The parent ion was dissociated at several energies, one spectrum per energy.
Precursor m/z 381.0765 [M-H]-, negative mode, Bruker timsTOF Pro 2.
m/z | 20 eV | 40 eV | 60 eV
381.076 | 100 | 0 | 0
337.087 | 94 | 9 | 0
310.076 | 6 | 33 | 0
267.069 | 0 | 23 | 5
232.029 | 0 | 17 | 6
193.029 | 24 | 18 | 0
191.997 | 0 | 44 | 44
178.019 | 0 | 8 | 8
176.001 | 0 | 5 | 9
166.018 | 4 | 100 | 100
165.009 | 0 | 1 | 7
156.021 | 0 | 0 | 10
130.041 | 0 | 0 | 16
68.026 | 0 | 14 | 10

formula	C19H15ClN4O3
smiles	c1cccc2c1CC(C)(C(=O)Nc1cc(Cl)ccc1-n1cncn1)OC2=O
name	N-[5-chloro-2-(1H-1,2,4-triazol-1-yl)phenyl]-3-methyl-1-oxo-3,4-dihydro-1H-2-benzopyran-3-carboxamide
